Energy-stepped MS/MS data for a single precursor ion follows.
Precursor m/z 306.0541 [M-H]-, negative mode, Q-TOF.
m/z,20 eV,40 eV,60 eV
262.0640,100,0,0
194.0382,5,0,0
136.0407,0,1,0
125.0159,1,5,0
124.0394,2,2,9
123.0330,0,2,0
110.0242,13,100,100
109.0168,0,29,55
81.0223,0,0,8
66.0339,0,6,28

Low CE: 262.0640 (C14H13ClNO2-) most intense. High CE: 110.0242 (C5H4NO2-) most intense.
Q: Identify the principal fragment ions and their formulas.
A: 262.0640 C14H13ClNO2-, 110.0242 C5H4NO2-, 109.0168 C5H3NO2-, 66.0339 C4H4N-
Q: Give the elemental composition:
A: C15H14ClNO4
Q: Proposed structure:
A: O=C(O)c1ccc(C(=O)NCCCc2ccccc2Cl)o1
